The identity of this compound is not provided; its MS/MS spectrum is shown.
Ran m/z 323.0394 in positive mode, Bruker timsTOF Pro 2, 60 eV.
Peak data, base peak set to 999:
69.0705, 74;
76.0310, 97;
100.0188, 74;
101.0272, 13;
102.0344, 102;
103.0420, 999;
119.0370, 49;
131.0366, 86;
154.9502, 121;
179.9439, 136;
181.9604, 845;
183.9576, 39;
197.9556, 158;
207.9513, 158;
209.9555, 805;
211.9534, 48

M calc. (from [M+H]+): 323.0394 - 1.0073 = 322.0321 Da
Allowing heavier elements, C14H15BrN2O2 fits at +1.3 ppm (RDBE 8).
Major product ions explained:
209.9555 C8H5BrNO+, loss of C6H11NO
197.9556 C7H5BrNO+, loss of C7H11NO
181.9604 C7H5BrN+, loss of C7H11NO2
179.9439 C7H3BrN+, loss of C7H13NO2
103.0420 C7H5N+, loss of C7H11BrNO2
Structural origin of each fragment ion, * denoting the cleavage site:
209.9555 *Cc1nc2cc(Br)ccc2o1
197.9556 *c1nc2cc(Br)ccc2o1
Identification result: N-[(5-bromo-1,3-benzoxazol-2-yl)methyl]-2-cyclopropylpropanamide (C14H15BrN2O2) with SMILES CC(C(=O)NCc1nc2cc(Br)ccc2o1)C1CC1.
Mirror-image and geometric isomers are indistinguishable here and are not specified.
